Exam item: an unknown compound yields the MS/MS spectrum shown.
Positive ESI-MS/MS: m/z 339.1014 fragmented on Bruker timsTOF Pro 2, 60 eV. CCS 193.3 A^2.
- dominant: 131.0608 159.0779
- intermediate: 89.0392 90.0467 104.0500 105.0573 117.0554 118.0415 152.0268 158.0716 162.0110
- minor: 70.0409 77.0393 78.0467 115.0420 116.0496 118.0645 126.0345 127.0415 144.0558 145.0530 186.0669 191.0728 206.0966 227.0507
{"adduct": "[M+H]+", "formula": "C18H15ClN4O", "smiles": "Cc1cc(C(=O)N2CCc3c(Cl)cccc32)ccc1-n1cncn1", "name": "4-chloro-1-[3-methyl-4-(1H-1,2,4-triazol-1-yl)benzoyl]-2,3-dihydro-1H-indole"}
